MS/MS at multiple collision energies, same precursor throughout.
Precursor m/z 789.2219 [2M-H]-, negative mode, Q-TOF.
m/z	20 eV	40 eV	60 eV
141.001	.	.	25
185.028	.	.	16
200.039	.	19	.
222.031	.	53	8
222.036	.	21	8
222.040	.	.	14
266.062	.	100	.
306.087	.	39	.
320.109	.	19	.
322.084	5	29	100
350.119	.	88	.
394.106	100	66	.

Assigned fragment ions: 200.039 C8H10NO3S-; 185.028 C8H9O3S-; 141.001 C6H5O2S-
Formula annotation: C17H21N3O6S
Assigned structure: CCOc1ccc(S(=O)(=O)Nc2ccn(C3CCOCC3)n2)cc1C(=O)O
